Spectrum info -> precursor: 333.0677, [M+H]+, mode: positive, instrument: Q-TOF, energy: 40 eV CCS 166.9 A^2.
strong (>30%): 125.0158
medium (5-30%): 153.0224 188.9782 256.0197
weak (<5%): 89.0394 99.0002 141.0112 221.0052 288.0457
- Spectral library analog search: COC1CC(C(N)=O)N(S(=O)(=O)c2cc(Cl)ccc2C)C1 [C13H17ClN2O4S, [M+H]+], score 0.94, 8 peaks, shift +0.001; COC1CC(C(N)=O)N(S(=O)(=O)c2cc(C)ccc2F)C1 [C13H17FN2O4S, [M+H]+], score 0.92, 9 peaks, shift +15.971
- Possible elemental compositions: C13H17ClN2O4S (+2.0 ppm), C15H8N8S (+3.5 ppm), C15H13F4O2P (+4.5 ppm), C19H12ClF3 (+7.4 ppm), C11H16F3O6P (-9.7 ppm); 102 CHNOPSFCl formulas within 10 ppm
- Which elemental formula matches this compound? C13H17ClN2O4S
- What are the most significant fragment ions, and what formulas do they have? 288.0457 C12H15ClNO3S+; 256.0197 C11H11ClNO2S+; 188.9782 C7H6ClO2S+; 125.0158 C7H6Cl+; 89.0394 C7H5+
- Any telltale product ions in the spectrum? 125.0158 = chlorobenzyl
- How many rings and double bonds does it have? 6
- Assigned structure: COC1CC(C(N)=O)N(S(=O)(=O)c2cccc(C)c2Cl)C1
